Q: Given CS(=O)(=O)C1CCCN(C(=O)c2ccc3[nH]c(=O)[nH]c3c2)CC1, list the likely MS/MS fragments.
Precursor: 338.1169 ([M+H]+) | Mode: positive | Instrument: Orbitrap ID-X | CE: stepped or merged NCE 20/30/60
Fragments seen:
|| mz || I ||
|| 68.0492 || 4 ||
|| 95.0601 || 4 ||
|| 105.0451 || 7 ||
|| 123.0550 || 2 ||
|| 133.0402 || 8 ||
|| 151.0509 || 27 ||
|| 161.0347 || 100 ||
|| 178.0899 || 2 ||
|| 189.0327 || 10 ||
|| 270.0520 || 6 ||
|| 338.1169 || 6 ||
